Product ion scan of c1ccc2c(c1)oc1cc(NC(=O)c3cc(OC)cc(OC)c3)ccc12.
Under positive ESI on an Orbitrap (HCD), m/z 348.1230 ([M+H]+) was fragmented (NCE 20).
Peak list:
strong (>30%): 348.123
medium (5-30%): 139.075 165.055
weak (<5%): 210.055
